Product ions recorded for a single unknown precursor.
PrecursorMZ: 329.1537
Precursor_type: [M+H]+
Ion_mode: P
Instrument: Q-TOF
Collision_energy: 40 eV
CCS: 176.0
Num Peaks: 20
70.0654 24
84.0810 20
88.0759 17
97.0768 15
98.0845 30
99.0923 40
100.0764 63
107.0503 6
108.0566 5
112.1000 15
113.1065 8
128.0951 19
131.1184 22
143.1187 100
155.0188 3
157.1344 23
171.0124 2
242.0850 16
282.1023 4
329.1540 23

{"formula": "C15H24N2O4S", "name": "2-{4-[2-(3-methoxybenzenesulfonyl)ethyl]piperazin-1-yl}ethan-1-ol", "smiles": "c1ccc(OC)cc1S(=O)(=O)CCN1CCN(CCO)CC1"}
